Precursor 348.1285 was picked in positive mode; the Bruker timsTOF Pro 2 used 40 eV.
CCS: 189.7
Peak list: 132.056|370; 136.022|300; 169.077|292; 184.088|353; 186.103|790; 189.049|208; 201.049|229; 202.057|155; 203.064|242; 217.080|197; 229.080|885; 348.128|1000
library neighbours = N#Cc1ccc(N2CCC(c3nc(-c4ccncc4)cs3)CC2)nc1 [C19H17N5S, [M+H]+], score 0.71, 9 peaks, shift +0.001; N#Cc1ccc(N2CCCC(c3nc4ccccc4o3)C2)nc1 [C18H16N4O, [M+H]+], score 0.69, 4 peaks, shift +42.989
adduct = [M+H]+
formula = C19H17N5S
fragments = 229.080 C13H13N2S+, 186.103 C11H12N3+, 184.088 C11H10N3+, 136.022 C7H6NS+, 132.056 C7H6N3+
smiles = N#Cc1cccnc1N1CCC(c2nc(-c3ccncc3)cs2)CC1
